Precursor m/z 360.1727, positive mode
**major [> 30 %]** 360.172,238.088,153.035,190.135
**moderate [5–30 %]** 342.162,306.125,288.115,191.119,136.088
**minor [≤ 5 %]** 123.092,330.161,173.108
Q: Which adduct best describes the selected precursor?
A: [M+H]+
Q: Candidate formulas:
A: C19H22FN3O3 (+2.5 ppm), C9H20F3N9O3 (+3.6 ppm), C12H19F2N9O2 (+6.8 ppm), C17H22ClN7 (+8.1 ppm), C10H26ClN7O5 (-8.3 ppm); 65 CHNOPSFCl formulas within 10 ppm
Q: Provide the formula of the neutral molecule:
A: C19H22FN3O3
Q: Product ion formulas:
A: 342.162 C19H21FN3O2+, 306.125 C15H17FN3O3+, 288.115 C15H15FN3O2+, 238.088 C12H13FNO3+, 153.035 C8H6FO2+, 123.092 C7H11N2+
Q: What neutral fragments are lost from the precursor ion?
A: H2O (water) to 342.162
Q: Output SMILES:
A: O=C(NC1CCOC1c1cnn(CC2CC2)c1)c1ccc(CO)c(F)c1
Q: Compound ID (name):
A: N-[(2R,3S)-2-[1-(cyclopropylmethyl)-1H-pyrazol-4-yl]oxolan-3-yl]-3-fluoro-4-(hydroxymethyl)benzamide
Q: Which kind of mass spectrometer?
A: Bruker timsTOF Pro 2
Q: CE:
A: 20 eV
Q: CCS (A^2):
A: 195.3
